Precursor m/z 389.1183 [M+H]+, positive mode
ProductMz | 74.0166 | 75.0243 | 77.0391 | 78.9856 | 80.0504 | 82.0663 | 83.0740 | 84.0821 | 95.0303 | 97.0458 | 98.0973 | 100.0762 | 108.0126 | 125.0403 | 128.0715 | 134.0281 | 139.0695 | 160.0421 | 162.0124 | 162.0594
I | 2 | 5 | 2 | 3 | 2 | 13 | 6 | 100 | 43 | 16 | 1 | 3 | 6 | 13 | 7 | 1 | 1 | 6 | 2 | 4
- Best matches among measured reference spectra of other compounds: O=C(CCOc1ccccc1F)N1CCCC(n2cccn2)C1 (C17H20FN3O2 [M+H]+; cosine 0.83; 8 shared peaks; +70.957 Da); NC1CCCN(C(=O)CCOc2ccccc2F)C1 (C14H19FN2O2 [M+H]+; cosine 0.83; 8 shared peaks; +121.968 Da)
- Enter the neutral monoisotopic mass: 388.1104
- What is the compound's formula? C16H21FN2O6S
- Fragment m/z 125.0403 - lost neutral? C9H16N2O5S
- Write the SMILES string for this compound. CS(=O)(=O)N1CCC(N(CC(=O)O)C(=O)COc2ccc(F)cc2)CC1
- Exam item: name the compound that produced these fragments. 2-[2-(4-fluorophenoxy)-N-(1-methanesulfonylpiperidin-4-yl)acetamido]acetic acid
- Instrument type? Bruker timsTOF Pro 2
- Energy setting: 60 eV
- Collision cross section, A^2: 190.3
